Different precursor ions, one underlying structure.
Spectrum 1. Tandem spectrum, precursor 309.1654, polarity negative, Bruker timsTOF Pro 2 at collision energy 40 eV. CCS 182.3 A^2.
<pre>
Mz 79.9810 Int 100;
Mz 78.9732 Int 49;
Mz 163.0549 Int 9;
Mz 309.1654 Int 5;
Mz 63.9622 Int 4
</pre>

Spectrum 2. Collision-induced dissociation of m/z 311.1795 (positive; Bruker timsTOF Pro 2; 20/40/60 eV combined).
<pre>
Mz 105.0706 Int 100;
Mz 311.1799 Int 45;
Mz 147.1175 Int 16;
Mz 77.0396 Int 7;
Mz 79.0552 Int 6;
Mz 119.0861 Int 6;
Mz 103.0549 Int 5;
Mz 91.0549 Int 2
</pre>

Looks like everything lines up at 310.1727 from 309.1654 as [M-H]-, 310.1722 from 311.1795 as [M+H]+ neutral.
Based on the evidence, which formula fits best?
C16H26N2O2S
Assign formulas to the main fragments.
from the [M+H]+ precursor, 147.1175 C11H15+, 119.0861 C9H11+, 105.0706 C8H9+, 79.0552 C6H7+, 77.0396 C6H5+
Please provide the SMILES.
CC(C)Cc1ccccc1CN1CCC(S(N)(=O)=O)CC1
